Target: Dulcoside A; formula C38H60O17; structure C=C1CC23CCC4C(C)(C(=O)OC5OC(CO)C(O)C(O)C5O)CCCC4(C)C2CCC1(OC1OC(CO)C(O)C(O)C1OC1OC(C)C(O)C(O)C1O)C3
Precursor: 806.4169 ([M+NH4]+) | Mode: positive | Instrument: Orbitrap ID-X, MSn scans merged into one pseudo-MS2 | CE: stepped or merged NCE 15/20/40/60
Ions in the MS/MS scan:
pic 57.033 intensité 13 (C3H5O+); pic 71.049 intensité 42 (C4H7O+); pic 83.049 intensité 19 (C5H7O+); pic 85.028 intensité 65 (C4H5O2+); pic 127.039 intensité 11 (C6H7O3+);
pic 129.054 intensité 89 (C6H9O3+); pic 145.049 intensité 12 (C6H9O4+); pic 147.065 intensité 61 (C6H11O4+); pic 255.086 intensité 12 (C12H15O6+); pic 273.097 intensité 36 (C12H17O7+);
pic 273.221 intensité 12 (C19H29O+); pic 301.216 intensité 10 (C20H29O2+); pic 309.118 intensité 100 (C12H21O9+); pic 319.227 intensité 65 (C20H31O3+); pic 447.275 intensité 14 (C26H39O6+);
pic 465.285 intensité 74 (C26H41O7+)
